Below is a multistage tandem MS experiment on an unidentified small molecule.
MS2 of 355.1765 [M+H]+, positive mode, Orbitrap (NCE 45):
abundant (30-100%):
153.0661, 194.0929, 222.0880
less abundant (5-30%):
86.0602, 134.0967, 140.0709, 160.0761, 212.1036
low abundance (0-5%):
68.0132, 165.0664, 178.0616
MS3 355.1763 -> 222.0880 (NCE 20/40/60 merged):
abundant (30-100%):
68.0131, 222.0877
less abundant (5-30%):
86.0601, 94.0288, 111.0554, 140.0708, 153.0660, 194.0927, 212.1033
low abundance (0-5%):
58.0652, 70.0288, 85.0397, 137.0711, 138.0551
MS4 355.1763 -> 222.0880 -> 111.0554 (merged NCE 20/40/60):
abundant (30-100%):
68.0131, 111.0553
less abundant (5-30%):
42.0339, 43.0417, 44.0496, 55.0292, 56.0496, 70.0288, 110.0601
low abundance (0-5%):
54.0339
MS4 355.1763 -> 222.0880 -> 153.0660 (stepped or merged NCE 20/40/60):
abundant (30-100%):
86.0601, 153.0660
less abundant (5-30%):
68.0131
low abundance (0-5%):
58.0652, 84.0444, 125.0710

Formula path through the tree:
C19H23N4O3+ -(C9H11N)-> C10H12N3O3+ -(C5H5NO2)-> C5H7N2O+
1. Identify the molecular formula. C19H22N4O3
2. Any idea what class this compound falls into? Indoles and derivatives
3. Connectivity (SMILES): CC1Cc2ccccc2N1C(=O)Cc1nc(=O)cc(N2CCOCC2)[nH]1
